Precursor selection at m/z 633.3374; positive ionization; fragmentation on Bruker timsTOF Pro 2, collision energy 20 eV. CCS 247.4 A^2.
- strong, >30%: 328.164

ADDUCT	[2M+Na]+
NEUTRAL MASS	305.1739
FORMULA	C16H23N3O3
